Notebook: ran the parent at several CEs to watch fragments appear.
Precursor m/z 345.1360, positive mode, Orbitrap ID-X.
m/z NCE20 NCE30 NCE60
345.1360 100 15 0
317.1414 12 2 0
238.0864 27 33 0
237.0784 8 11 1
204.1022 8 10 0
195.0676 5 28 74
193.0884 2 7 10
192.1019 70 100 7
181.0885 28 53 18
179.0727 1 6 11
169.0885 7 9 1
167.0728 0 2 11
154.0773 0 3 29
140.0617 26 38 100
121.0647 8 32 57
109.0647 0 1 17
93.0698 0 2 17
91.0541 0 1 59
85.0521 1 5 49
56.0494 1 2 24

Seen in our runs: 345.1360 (C17H18FN4O3+) tops the low-energy scan, 140.0617 (C6H7FN3+) tops the high-energy scan.
1. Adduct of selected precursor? [M+H]+
2. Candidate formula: C17H17FN4O3
3. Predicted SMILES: Cc1ccccc1OCC(=O)N1CCN(c2ncc(F)cn2)C(=O)C1
